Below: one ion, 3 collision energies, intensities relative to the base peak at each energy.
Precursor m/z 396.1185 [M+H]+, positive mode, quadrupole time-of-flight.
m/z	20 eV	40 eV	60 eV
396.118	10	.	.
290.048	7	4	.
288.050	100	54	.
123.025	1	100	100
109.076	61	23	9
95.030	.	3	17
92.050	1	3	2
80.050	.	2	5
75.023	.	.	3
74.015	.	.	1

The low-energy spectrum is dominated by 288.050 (C15H11FNO2S+), the high-energy spectrum by 123.025 (C7H4FO+).
{"fragments": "288.050 C15H11FNO2S+; 123.025 C7H4FO+; 109.076 C6H9N2+; 95.030 C6H4F+", "formula": "C21H18FN3O2S", "smiles": "c1ccncc1CNC(=O)c1c(NC(=O)c2ccccc2F)sc2c1CCC2"}
